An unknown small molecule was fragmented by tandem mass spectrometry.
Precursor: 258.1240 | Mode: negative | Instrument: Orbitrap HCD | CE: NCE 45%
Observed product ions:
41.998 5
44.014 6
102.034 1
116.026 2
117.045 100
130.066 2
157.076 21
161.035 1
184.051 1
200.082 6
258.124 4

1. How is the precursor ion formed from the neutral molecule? [M-H]-
2. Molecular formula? C14H17N3O2
3. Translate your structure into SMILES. CC1CN(C(=O)c2n[nH]c3ccccc23)CCCO1
